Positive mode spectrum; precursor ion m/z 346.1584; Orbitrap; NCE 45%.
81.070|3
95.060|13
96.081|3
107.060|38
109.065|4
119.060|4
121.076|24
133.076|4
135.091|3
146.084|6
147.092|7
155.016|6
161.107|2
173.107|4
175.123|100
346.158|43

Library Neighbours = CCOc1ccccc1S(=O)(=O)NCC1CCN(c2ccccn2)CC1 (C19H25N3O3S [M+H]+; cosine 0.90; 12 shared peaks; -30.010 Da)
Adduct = [M+H]+
Formula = C18H23N3O2S
Fragments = 175.123 C11H15N2+; 147.092 C9H11N2+; 121.076 C7H9N2+; 107.060 C6H7N2+; 95.060 C5H7N2+
Smiles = Cc1cccc(S(=O)(=O)NCC2CCN(c3ccccn3)CC2)c1
